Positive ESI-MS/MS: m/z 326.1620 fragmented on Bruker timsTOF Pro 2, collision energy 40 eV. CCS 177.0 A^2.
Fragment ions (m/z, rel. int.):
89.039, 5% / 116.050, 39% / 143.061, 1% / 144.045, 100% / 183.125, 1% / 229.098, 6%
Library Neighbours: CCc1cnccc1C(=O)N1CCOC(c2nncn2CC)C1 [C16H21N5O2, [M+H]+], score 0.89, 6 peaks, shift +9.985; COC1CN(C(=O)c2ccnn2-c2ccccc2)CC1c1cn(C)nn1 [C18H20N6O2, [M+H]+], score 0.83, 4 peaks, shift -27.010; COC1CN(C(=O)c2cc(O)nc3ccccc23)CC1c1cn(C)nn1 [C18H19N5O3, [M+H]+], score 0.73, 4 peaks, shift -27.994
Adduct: [M+H]+
Neutral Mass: 325.1539
Formula: C17H19N5O2
Smiles: CCn1cnnc1C1CN(C(=O)c2ccc(C#N)cc2C)CCO1
